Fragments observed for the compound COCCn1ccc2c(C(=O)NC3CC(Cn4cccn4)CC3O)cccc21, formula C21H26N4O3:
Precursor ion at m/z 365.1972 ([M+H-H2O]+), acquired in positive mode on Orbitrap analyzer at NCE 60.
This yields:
{(69.0443, 95) [C3H5N2+]  (79.0538, 100) [C6H7+]  (95.0487, 18) [C6H7O+]  (144.0807, 14) [C10H10N+]  (202.0861, 19) [C12H12NO2+]}
